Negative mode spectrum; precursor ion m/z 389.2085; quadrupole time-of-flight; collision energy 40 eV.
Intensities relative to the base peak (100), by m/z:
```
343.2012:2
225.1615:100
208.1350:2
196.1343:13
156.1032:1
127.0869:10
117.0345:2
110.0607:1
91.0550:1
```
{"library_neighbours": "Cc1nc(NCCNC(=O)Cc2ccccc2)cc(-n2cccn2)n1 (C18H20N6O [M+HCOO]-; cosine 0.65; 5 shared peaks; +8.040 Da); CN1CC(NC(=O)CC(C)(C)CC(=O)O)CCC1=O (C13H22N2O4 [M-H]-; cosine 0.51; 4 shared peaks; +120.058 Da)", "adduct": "[M+HCOO]-", "formula": "C20H28N2O3", "fragments": "225.1615 C12H21N2O2-; 196.1343 C11H18NO2-; 127.0869 C6H11N2O-", "smiles": "O=C(NCC1CCCC1O)C1CCCN(C(=O)Cc2ccccc2)C1"}
